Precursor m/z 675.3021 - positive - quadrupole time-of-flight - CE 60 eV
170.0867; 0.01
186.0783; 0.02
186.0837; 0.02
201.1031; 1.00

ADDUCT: [2M+H]+
FORMULA: C16H23N3O3S
PRECURSOR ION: C32H47N6O6S2+
GROUPS: methoxy; sulfonamide; benzene ring; imidazole
SMILES: c1cc(C(NS(=O)(=O)CCCC)c2nccn2C)ccc1OC
